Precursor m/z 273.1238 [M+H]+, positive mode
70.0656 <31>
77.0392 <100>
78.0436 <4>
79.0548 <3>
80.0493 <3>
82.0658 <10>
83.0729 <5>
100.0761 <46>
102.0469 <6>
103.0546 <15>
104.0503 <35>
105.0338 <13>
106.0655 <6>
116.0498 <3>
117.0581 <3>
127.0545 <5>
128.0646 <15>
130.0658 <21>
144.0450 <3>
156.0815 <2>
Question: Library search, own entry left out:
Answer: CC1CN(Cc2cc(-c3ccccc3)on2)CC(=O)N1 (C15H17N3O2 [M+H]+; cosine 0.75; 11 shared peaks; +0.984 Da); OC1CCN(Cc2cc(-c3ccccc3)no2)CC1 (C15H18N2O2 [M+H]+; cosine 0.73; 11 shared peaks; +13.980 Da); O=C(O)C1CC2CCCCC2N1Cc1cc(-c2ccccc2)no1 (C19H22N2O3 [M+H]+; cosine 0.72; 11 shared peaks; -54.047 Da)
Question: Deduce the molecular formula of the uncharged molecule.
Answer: C15H16N2O3
Question: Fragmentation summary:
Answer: 130.0658 C9H8N+; 100.0761 C5H10NO+; 82.0658 C5H8N+; 79.0548 C6H7+; 77.0392 C6H5+; 70.0656 C4H8N+
Question: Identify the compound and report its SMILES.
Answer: c1(-c2ccccc2)cc(CN2CCCC2C(=O)O)on1
Question: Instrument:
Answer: Bruker timsTOF Pro 2
Question: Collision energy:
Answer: 60 eV
Question: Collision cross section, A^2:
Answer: 167.6
